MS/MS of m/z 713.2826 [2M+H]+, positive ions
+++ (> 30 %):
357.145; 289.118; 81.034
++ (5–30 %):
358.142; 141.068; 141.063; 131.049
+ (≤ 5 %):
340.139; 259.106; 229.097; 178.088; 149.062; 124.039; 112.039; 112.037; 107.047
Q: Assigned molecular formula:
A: C19H20N2O5
Q: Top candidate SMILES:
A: O=C(O)CC(NC(=O)C1CC(=O)N(Cc2ccco2)C1)c1ccccc1
Q: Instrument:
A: Bruker timsTOF Pro 2
Q: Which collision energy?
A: stepped 20/40/60 eV
Q: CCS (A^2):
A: 270.4
